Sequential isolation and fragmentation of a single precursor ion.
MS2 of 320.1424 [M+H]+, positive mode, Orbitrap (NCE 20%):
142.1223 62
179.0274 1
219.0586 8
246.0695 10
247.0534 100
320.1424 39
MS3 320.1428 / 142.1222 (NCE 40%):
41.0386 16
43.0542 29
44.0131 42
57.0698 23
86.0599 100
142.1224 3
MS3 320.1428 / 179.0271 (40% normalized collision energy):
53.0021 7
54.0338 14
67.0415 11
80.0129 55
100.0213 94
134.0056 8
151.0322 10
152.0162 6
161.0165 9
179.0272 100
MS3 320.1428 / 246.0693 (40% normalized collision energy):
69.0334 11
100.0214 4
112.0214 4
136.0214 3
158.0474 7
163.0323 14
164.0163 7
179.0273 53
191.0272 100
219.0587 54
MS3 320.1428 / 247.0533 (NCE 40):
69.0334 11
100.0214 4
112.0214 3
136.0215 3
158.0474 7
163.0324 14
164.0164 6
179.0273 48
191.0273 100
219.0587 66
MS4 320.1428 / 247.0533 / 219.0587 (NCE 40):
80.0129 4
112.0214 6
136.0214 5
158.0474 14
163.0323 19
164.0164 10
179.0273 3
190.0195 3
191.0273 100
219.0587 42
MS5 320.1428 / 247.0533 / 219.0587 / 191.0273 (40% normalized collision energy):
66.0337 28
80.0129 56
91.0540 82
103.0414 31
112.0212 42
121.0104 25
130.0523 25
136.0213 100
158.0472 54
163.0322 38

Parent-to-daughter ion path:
C16H22N3O2S+, minus C8H6N2OS gives C8H16NO+
C16H22N3O2S+, minus C8H15NO gives C8H7N2OS+
C16H22N3O2S+, minus C4H10O gives C12H12N3OS+
C16H22N3O2S+, minus C4H11N gives C12H11N2O2S+, minus CO gives C11H11N2OS+, minus C2H4 gives C9H7N2OS+
formula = C16H21N3O2S
smiles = CCC(C)NC(=O)CCCn1nc(-c2cccs2)ccc1=O
